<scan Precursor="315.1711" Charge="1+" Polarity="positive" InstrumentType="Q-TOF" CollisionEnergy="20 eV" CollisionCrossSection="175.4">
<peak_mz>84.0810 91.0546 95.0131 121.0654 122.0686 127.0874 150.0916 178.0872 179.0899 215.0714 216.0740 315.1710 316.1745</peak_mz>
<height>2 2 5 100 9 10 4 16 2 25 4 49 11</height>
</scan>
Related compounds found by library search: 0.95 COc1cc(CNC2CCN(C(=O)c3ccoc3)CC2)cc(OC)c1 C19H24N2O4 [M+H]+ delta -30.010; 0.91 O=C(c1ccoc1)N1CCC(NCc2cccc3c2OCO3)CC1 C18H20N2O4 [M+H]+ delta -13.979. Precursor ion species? [M+H]+. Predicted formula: C18H22N2O3. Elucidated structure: COc1cccc(CNC2CCN(C(=O)c3ccoc3)CC2)c1.
